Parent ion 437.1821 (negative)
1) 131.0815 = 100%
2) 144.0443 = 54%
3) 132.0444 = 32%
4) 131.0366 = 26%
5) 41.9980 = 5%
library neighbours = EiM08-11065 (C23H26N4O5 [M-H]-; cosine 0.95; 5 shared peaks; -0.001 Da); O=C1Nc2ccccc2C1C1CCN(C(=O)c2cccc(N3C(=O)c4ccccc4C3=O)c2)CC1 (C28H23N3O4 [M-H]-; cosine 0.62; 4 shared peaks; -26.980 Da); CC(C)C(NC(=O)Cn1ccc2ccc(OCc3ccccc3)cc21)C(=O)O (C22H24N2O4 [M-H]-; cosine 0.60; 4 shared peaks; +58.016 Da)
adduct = [M-H]-
formula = C23H26N4O5
diagnostic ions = 41.9980 = cyanate
class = Organic acids and derivatives > Carboxylic acids and derivatives > Amino acids, peptides, and analogues
smiles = NC(=O)NCCCC(NC(=O)Cn1ccc2ccc(OCc3ccccc3)cc21)C(=O)O
name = EiM08-12174
instrument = Orbitrap ID-X
collision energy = NCE 60
